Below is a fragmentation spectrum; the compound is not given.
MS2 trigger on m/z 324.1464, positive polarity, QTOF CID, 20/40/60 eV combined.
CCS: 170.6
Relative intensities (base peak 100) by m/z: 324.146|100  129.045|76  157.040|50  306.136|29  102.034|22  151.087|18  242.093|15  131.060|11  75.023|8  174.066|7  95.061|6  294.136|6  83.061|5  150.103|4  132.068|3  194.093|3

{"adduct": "[M+H]+", "neutral_losses": "H2O (water) to 306.136", "formula": "C17H17N5O2", "rdbe": "12", "groups": "amide, pyridine, pyrazole", "smiles": "Cn1nccc1C1OCCC1NC(=O)c1ccnc2ccncc12"}
